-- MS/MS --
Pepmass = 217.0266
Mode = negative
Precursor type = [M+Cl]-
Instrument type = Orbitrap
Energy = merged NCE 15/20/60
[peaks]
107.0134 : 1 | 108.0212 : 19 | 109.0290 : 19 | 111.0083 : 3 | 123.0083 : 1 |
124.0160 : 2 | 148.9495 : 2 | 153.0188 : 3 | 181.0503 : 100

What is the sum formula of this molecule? C9H10O4
Any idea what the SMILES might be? Oc1cc(C(=O)OCC)ccc1O
What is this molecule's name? Ethyl 3,4-dihydroxybenzoate
